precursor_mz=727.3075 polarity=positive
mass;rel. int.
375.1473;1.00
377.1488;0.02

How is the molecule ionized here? [2M+Na]+. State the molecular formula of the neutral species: C21H21FN2O2. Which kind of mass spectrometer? Bruker timsTOF Pro 2. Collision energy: 60 eV. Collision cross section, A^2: 261.4.
